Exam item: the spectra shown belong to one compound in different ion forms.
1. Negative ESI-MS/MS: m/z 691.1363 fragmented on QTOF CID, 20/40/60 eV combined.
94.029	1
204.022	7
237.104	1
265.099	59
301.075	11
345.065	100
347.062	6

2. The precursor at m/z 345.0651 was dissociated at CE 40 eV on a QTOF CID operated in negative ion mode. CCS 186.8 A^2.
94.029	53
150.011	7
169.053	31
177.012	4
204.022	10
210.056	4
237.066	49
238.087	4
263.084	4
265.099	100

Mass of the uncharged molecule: 346.0718 from 691.1363 as [2M-H]-, 346.0724 from 345.0651 as [M-H]-.
{"formula": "C17H15ClN2O4", "fragments": "from the [M-H]- precursor, 265.099 C16H13N2O2-, 237.066 C14H9N2O2-, 204.022 C11H7ClNO-, 150.011 C8H5ClN-, 94.029 C5H4NO-", "smiles": "O=C(O)C1CCCN1C(=O)c1ccc(Oc2ccncc2)c(Cl)c1"}
